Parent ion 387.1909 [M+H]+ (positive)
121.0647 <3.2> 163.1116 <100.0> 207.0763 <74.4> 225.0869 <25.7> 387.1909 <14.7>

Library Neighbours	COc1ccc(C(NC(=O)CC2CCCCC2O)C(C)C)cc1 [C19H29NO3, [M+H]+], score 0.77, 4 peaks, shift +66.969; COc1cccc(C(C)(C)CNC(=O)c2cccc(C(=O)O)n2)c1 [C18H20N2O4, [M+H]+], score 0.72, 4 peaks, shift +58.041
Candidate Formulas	C11H24F2N8O5 (-0.4 ppm), C21H26N2O5 (-1.4 ppm), C20H32FO2PS (-2.2 ppm), C15H32Cl2N4O3 (-3.9 ppm); 39 CHNOPSFCl formulas within 5 ppm
Formula	C21H26N2O5
Smiles	COc1ccc(CC(C)(C)NCC(O)c2cc(O)cc3c2OCC(=O)N3)cc1
Name	Olodaterol
Instrument	Orbitrap ID-X
Collision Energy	NCE 20%
